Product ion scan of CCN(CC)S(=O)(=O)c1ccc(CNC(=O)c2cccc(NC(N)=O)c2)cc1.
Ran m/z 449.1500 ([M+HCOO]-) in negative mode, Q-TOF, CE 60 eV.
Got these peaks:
| mass/charge | Abundance |
| :--- | :--- |
| 104.051 | 23.4 |
| 120.046 | 42.4 |
| 135.056 | 15.1 |
| 136.043 | 6.9 |
| 139.994 | 11.7 |
| 165.997 | 34.3 |
| 168.012 | 100.0 |
| 184.043 | 8.4 |
| 195.000 | 9.6 |
| 212.075 | 24.6 |
| 224.096 | 84.6 |
| 332.107 | 12.4 |
